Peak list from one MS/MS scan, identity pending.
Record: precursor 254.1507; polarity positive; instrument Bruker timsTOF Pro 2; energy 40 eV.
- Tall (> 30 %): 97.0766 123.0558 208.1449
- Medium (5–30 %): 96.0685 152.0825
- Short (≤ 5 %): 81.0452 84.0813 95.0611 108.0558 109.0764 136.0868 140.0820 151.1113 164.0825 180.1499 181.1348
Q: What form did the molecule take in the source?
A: [M+H]+
Q: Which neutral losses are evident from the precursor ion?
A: CH2O2 (formic acid (or H2O + CO)) to 208.1449
Q: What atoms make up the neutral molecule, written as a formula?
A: C12H19N3O3
Q: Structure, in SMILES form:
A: CCCCC(NC(=O)c1cc(C)nn1C)C(=O)O
